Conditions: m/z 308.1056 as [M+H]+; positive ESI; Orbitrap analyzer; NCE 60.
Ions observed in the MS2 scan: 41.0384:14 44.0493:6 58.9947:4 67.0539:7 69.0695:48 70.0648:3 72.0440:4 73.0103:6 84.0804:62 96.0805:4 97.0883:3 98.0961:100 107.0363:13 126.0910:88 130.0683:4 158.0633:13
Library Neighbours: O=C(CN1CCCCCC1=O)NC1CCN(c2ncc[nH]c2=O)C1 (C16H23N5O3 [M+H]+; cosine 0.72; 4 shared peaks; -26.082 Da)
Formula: C14H17N3O3S
Fragments: 126.0910 C7H12NO+, 98.0961 C6H12N+, 84.0804 C5H10N+, 69.0695 C5H9+, 41.0384 C3H5+
Smiles: Cc1occc1-c1nnc(SCC2CCCN(C)C2=O)o1
